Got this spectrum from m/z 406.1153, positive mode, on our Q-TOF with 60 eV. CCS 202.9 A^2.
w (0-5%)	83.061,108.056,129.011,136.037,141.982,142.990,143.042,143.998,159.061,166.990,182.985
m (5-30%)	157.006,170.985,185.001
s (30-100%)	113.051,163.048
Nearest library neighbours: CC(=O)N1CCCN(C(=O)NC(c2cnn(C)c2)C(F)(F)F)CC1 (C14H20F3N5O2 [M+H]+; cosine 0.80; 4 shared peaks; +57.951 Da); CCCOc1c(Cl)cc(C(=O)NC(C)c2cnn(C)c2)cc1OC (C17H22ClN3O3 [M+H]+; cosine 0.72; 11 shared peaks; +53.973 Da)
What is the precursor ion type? [M+H]+
Monoisotopic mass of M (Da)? 405.1067
Formula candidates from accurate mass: C18H23ClF2NO3P (+2.0 ppm), C17H19ClF3N3O3 (+3.3 ppm), C17H22Cl2F5N (+7.6 ppm); 174 CHNOPSFCl formulas within 10 ppm
What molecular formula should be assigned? C17H19ClF3N3O3
Identify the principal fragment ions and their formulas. 185.001 C8H6ClO3+; 163.048 C6H6F3N2+
Top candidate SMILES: COc1cc(C(=O)NC(c2cnn(C)c2)C(F)(F)F)cc(Cl)c1OC(C)C
Any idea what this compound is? 3-chloro-5-methoxy-4-(propan-2-yloxy)-N-[2,2,2-trifluoro-1-(1-methyl-1H-pyrazol-4-yl)ethyl]benzamide
